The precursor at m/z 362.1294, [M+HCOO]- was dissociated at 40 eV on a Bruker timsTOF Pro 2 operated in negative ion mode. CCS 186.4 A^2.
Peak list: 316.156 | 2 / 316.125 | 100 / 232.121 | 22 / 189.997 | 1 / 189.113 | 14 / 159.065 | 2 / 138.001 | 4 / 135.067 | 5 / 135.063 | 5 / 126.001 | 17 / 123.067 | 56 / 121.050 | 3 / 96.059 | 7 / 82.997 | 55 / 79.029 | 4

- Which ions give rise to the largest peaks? 316.125 C15H18N5OS-; 123.067 C5H7N4-; 82.997 C4H3S-
- In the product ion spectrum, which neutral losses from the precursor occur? CH2O2 (formic acid from the adduct) to 316.125
- Write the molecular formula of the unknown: C15H19N5OS
- Structural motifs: amide, pyrrolidine, thiophene, pyrimidine
- Please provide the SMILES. CNc1cc(N2CCCC2CNC(=O)c2ccsc2)ncn1
